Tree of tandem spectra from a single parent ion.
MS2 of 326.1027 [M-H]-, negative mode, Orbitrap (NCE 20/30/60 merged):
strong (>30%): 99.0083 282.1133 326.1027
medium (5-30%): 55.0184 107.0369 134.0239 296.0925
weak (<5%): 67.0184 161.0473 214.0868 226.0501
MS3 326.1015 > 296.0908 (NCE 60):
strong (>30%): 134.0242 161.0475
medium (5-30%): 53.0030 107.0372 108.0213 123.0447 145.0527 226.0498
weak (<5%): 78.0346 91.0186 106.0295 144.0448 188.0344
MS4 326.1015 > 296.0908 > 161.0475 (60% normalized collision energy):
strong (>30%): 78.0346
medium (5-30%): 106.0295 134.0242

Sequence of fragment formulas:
C18H16NO5- -(CH2O)-> C17H14NO4- -(C8H7O2)-> C9H7NO2-
formula	C18H17NO5
class	Benzenoids > Benzene and substituted derivatives > Diphenylethers
smiles	COc1ccccc1Oc1ccc(N2CC(C(=O)O)CC2=O)cc1
